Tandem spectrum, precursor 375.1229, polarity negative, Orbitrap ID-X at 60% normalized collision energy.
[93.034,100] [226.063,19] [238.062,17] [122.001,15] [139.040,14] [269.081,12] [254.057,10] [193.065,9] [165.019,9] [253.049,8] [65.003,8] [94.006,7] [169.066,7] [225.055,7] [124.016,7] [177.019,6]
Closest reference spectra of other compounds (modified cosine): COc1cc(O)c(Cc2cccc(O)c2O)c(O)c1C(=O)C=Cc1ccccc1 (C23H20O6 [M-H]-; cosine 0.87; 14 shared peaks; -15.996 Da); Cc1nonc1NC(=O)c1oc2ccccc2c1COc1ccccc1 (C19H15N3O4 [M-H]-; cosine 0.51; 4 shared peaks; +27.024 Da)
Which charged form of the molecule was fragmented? [M-H]-
What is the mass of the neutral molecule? 376.1311
Molecular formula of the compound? C23H20O5
Neutral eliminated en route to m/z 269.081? C7H6O
Unsaturation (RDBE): 14
What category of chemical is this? Phenylpropanoids and polyketides > Diarylheptanoids > Linear diarylheptanoids
Report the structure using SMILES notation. c1ccc(O)c(Cc2c(O)cc(OC)c(C(=O)C=Cc3ccccc3)c2O)c1
